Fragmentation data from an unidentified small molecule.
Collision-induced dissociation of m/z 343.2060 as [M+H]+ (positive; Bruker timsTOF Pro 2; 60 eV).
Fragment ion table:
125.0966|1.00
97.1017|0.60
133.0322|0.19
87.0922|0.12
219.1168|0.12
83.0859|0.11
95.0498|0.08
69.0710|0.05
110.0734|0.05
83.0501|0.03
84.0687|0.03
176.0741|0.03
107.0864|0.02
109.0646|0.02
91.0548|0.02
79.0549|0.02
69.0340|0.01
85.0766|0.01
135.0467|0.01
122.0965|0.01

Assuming [M+H]+, what neutral mass results? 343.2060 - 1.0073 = 342.1987 Da.
Of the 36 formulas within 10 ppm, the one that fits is C17H30N2O3S (+3.0 ppm, RDBE 4).
Taking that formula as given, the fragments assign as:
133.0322 C5H9O2S+, loss of C12H22N2O
125.0966 C8H13O+, loss of C9H18N2O2S
97.1017 C7H13+, loss of C10H18N2O3S
87.0922 C4H11N2+, loss of C13H20O3S
83.0859 C6H11+, loss of C11H20N2O3S
Annotated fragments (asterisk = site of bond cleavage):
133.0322 *C1CCS(=O)(=O)CC1
125.0966 *C(=O)C1C(C)(C)C1(C)C
97.1017 *C1C(C)(C)C1(C)C
87.0922 *N1CCN(*)CC1
The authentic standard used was 4-[4-(2,2,3,3-tetramethylcyclopropanecarbonyl)piperazin-1-yl]-1lambda6-thiane-1,1-dione, C17H30N2O3S, SMILES CC1(C)C(C(=O)N2CCN(C3CCS(=O)(=O)CC3)CC2)C1(C)C.
